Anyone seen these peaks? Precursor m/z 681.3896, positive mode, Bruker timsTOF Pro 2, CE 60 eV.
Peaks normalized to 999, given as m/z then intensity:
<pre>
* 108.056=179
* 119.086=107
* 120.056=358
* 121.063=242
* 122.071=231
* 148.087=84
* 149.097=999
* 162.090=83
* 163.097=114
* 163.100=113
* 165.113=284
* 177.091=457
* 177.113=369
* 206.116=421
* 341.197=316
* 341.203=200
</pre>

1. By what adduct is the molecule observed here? [2M+H]+
2. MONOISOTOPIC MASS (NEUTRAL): 340.1899
3. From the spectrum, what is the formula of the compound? C19H24N4O2
4. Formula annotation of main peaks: 341.197 C19H25N4O2+, 177.113 C9H13N4+, 177.091 C11H13O2+, 165.113 C8H13N4+, 149.097 C10H13O+, 122.071 C6H8N3+, 121.063 C8H9O+, 120.056 C6H6N3+
5. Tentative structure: Cc1cc(C)c(OCC(=O)N2CCN(c3cnccn3)CC2)c(C)c1
6. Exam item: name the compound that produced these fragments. 1-[4-(pyrazin-2-yl)piperazin-1-yl]-2-(2,4,6-trimethylphenoxy)ethan-1-one
